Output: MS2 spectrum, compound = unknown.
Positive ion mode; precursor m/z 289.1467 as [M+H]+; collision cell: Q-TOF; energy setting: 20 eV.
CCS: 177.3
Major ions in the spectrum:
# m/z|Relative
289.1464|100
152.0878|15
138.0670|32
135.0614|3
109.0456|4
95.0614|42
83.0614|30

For [M+H]+ the neutral molecule weighs 289.1467 - 1.0073 = 288.1394.
22 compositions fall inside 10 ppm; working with C15H17FN4O (+2.7 ppm; RDBE 9).
Main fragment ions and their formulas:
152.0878 C9H11FN+, loss of C6H7N3O
138.0670 C6H8N3O+, loss of C9H10FN
109.0456 C7H6F+, loss of C8H12N4O; fluorobenzyl
83.0614 C4H7N2+, loss of C11H11FN2O
Suggested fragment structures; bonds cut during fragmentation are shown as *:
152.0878 *NC1CC1c1ccc(F)cc1
138.0670 *C(=O)NCc1cnn(C)c1
109.0456 *C(*)c1ccc(F)cc1
83.0614 *c1cnn(C)c1
Structure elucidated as c1c(CNC(=O)NC2CC2c2ccc(F)cc2)cnn1C; its formula is C15H17FN4O.
